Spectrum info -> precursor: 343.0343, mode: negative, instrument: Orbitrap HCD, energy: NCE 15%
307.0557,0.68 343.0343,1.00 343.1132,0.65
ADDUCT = [M+Cl]-
NEUTRAL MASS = 308.0653
FORMULA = C14H16N2O2S2
PRECURSOR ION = C14H16ClN2O2S2-
GROUPS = amide, alcohol, thioether, pyridine, thiophene
SMILES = CSc1ncccc1C(=O)NCC(C)(O)c1cccs1
